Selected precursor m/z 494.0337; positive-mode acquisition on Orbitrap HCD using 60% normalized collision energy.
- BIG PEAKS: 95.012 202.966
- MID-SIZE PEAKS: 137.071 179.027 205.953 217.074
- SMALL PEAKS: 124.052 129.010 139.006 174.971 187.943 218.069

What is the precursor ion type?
[M+H]+
Formulas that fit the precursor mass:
C21H17Cl2N3O5S (-0.4 ppm), C17H12N5O11P (-1.4 ppm), C21H10F3NO10 (+1.5 ppm), C15H21ClFNO10S2 (-3.1 ppm), C17H15ClF6NO5P (-3.3 ppm); 248 CHNOPSFCl formulas within 5 ppm
Elemental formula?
C21H17Cl2N3O5S
Give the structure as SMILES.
COc1ccc(NC(=O)c2ccco2)cc1NC(=S)NC(=O)c1cc(Cl)cc(Cl)c1OC
